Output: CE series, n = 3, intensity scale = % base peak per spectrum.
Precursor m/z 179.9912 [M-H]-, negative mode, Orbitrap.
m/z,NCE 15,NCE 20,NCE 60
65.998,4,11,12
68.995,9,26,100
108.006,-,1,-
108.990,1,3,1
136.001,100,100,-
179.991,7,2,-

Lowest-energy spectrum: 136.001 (C4HF3NO-) on top. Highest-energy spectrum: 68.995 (CF3-) on top.
- Peak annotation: 136.001 C4HF3NO-; 68.995 CF3-; 65.998 C3NO-
- Proposed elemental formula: C5H2F3NO3
- Output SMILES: O=C(O)c1coc(C(F)(F)F)n1
